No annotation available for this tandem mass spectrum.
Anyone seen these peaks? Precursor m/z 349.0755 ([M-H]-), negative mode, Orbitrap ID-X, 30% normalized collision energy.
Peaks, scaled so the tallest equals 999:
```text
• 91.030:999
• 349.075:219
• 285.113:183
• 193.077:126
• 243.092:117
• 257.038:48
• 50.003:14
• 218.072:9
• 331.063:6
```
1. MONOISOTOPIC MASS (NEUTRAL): 350.0837
2. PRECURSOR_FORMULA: C18H13N4O2S-
3. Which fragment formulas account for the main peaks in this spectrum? 257.038 C13H9N2O2S-; 91.030 C5H3N2-
4. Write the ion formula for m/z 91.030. C5H3N2-
5. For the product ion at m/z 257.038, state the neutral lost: C5H4N2
6. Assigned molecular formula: C18H14N4O2S
7. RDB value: 14
8. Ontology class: Benzenoids > Benzene and substituted derivatives > Biphenyls and derivatives
9. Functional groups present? nitrile; sulfonamide; benzene ring; pyridine
10. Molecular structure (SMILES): N#Cc1ccc(-c2ccc(S(=O)(=O)Nc3cccc(N)n3)cc2)cc1
